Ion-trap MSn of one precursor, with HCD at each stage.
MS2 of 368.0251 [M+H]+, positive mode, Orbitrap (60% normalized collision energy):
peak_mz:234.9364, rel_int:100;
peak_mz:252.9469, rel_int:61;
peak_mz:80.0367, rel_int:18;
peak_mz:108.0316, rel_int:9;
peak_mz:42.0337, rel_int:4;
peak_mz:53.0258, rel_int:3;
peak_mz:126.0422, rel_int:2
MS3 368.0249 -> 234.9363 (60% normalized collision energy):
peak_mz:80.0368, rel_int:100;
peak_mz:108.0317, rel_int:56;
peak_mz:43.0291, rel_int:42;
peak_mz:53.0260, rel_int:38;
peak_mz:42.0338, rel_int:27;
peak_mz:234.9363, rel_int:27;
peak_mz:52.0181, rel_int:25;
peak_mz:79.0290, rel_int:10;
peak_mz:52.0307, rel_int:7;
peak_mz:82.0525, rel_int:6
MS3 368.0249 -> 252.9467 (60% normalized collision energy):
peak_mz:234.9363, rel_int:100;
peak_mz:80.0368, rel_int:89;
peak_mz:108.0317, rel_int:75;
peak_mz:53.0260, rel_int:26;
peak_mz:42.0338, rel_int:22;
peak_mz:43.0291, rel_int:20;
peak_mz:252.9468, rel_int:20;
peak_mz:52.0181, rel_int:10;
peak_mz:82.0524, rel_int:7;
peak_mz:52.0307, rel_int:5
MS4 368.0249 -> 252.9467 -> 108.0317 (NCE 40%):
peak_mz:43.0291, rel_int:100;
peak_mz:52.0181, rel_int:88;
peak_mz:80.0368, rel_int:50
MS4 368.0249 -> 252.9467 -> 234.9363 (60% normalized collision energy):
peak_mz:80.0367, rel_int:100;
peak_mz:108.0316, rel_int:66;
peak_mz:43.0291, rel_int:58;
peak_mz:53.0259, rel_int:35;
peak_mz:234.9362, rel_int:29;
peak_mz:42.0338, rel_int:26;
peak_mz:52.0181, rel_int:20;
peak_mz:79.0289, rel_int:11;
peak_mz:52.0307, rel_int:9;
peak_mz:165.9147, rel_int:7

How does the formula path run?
C14H15IN3O+ -(C9H11N)-> C5H4IN2O+
Formula	C14H14IN3O
Smiles	CC1Cc2ccccc2N1C(=O)c1nn(C)cc1I
